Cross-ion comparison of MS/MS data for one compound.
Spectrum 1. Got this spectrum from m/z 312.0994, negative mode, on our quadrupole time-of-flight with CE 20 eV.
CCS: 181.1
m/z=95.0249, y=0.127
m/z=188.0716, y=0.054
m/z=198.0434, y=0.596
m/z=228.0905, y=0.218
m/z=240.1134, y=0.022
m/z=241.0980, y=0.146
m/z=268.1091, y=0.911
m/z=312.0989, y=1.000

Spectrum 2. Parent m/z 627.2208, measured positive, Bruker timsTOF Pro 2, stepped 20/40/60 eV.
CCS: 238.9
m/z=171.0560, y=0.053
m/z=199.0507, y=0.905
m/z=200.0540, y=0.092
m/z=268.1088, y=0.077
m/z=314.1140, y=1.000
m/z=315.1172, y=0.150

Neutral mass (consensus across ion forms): 313.1067 from 312.0994 as [M-H]-, 313.1068 from 627.2208 as [2M+H]+
Molecular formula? C16H15N3O4. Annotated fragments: from the [2M+H]+ precursor, 314.1140 C16H16N3O4+, 268.1088 C15H14N3O2+, 199.0507 C11H7N2O2+, 171.0560 C10H7N2O+. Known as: 1-[3-(pyrazin-2-yloxy)benzoyl]pyrrolidine-2-carboxylic acid. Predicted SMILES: c1ccc(C(=O)N2CCCC2C(=O)O)cc1Oc1cnccn1.
